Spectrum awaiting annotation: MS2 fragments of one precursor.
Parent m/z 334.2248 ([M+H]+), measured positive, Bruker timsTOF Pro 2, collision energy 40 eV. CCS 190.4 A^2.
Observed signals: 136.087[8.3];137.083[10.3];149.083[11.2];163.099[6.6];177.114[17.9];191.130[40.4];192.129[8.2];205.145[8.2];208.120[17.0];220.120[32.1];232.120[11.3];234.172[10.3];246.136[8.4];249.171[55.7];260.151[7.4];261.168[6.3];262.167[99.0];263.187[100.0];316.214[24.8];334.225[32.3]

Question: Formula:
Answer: C17H27N5O2
Question: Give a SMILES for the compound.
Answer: CCC1CN(c2cc(N3CCN(C)C(=O)C3)ncn2)CC(CC)O1
